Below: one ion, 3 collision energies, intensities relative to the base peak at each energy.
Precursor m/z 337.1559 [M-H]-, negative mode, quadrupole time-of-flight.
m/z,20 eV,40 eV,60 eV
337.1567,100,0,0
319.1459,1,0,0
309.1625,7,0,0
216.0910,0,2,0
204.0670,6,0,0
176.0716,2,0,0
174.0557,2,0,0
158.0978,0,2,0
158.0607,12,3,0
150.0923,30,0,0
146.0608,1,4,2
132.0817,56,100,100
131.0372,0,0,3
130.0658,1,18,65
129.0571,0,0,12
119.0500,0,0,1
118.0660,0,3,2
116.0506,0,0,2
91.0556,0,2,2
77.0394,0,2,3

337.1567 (C20H21N2O3-) rules the low-energy spectrum, and 132.0817 (C9H10N-) rules the high-energy one.
What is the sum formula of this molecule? C20H22N2O3. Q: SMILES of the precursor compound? C(O)CN(Cc1ccccc1)C(=O)C(=O)Nc1ccc2c(c1)CCC2. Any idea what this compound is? N'-benzyl-N-(2,3-dihydro-1H-inden-5-yl)-N'-(2-hydroxyethyl)ethanediamide.
